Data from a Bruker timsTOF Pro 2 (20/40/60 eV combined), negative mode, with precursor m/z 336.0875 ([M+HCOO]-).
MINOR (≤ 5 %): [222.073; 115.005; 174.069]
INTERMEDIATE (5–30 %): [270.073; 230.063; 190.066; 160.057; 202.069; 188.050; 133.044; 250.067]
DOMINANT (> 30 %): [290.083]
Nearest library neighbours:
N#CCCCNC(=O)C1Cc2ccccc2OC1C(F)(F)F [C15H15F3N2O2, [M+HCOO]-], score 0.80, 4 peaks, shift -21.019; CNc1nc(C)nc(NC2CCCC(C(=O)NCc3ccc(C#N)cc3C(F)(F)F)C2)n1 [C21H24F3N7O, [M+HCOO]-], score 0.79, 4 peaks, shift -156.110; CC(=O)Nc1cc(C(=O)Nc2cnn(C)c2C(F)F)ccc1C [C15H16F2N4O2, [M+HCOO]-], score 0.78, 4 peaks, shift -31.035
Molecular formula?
C13H13F4NO2
Parent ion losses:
CH2O2 (formic acid from the adduct) to 290.083
RDBE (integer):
6
Groups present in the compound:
amide; benzene ring; trifluoromethyl; aryl fluoride
Best-matching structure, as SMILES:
O=C(COCC(F)(F)F)NC1CC1c1cccc(F)c1
